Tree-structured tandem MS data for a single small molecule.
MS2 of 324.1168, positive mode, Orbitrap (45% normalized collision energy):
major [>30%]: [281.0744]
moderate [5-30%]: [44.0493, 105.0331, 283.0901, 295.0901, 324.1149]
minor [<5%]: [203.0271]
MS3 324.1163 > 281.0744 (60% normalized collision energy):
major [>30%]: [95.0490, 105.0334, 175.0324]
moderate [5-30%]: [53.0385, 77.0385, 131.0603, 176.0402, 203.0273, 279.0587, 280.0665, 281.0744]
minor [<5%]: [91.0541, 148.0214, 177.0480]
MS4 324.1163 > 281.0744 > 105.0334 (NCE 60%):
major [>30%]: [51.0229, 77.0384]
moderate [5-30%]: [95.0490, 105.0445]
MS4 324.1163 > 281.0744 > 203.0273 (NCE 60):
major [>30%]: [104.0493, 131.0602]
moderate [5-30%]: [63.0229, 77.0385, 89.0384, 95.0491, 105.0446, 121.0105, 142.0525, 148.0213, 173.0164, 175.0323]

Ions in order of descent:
C18H18N3OS+ -(C2H5N)-> C16H13N2OS+ -(C9H8N2S)-> C7H5O+
C18H18N3OS+ -(C2H5N)-> C16H13N2OS+ -(C6H6)-> C10H7N2OS+
Question: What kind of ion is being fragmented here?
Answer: [M+H]+
Question: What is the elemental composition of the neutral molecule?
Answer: C18H17N3OS
Question: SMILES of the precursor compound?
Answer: CN1CCc2nc(SCC(=O)c3ccccc3)c(C#N)cc2C1
Question: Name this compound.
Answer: 6-methyl-2-[(2-oxo-2-phenylethyl)sulfanyl]-5,6,7,8-tetrahydro[1,6]naphthyridine-3-carbonitrile
